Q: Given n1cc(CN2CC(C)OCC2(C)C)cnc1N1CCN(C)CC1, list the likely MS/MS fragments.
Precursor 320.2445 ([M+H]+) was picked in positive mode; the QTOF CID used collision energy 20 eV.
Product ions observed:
mz	int %
128.1075	2.1
134.0688	3.5
136.0880	5.1
191.1284	33.1
193.1458	96.3
194.1553	5.0
320.2448	100.0
CCS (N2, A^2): 190.1
